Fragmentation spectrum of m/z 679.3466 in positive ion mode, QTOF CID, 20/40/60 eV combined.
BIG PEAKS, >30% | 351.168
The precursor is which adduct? [2M+Na]+. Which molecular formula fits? C19H24N2O3. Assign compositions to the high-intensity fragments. 351.168 C19H24N2NaO3+.
